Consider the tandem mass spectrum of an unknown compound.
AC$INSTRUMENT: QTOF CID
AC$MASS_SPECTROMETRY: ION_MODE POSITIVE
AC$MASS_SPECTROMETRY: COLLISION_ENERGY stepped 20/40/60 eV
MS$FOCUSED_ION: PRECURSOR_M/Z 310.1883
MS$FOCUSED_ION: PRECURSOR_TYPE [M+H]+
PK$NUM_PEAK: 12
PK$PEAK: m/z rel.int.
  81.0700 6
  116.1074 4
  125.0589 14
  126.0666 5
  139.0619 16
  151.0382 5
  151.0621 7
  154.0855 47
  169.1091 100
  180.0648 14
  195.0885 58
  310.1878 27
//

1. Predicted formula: C14H23N5O3
2. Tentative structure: COc1ncnc(N(C)C)c1NC(=O)NC1CCCCC1O
